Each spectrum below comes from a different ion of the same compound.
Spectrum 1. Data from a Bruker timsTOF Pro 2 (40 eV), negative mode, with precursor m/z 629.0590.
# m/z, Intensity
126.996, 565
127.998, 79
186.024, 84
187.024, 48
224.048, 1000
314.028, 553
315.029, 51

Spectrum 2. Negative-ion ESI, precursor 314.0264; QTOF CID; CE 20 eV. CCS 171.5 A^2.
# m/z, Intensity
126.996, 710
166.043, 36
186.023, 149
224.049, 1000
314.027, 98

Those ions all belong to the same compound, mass 315.0331 from 629.0590 as [2M-H]-, 315.0337 from 314.0264 as [M-H]-.
Q: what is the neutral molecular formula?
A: C13H14ClNO4S
Q: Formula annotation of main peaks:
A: from the [M-H]- precursor, 224.049 C11H11ClNO2-; 186.023 C7H8NO3S-; 166.043 C9H9ClN-; 126.996 C6H4ClO-
Q: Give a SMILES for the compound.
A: O=C(COc1ccccc1Cl)NC1(C(=O)O)CCSC1
Q: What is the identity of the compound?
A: 3-[2-(2-chlorophenoxy)acetamido]thiolane-3-carboxylic acid
